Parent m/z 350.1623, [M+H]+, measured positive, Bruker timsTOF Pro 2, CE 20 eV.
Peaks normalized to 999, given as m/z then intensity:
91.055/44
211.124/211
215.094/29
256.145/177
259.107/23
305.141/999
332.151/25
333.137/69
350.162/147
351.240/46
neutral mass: 349.1539
precursor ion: C19H20N5O2+
fragments: 333.137 C19H17N4O2+; 305.141 C18H17N4O+; 256.145 C15H18N3O+; 211.124 C14H15N2+; 91.055 C7H7+
neutral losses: H3N (ammonia) to 333.137, CH3NO (formamide (or NH3 + CO)) to 305.141
diagnostic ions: 91.055 = benzyl/tropylium
formula: C19H19N5O2
rdbe: 13
groups: amide; aniline nitrogen; benzene ring; imidazole
smiles: NC(=O)CN(Cc1ccccc1)c1cccc(NC(=O)c2cnc[nH]2)c1
